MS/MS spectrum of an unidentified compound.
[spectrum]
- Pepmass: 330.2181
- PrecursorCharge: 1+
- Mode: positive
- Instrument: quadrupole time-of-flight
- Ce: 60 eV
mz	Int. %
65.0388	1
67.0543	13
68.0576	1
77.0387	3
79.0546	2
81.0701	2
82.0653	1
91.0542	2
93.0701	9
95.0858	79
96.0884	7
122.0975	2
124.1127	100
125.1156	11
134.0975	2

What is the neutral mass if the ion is [M+H]+? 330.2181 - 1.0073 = 329.2108 Da.
Formula: C19H27N3O2, +1.5 ppm, RDBE 8 (one of 19 candidates at 10 ppm).
Here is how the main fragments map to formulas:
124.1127 C8H14N+, loss of C11H14N2O2
95.0858 C7H11+, loss of C12H17N3O2
93.0701 C7H9+, loss of C12H19N3O2
67.0543 C5H7+, loss of C14H21N3O2
Which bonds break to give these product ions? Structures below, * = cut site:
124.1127 *CN1CCC2CCCC21
95.0858 *CCC1CCCC1*
67.0543 *C1CCCC1*
The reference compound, CCc1ccccc1NC(=O)CNC(=O)CN1CCC2CCCC21, has the formula C19H27N3O2.
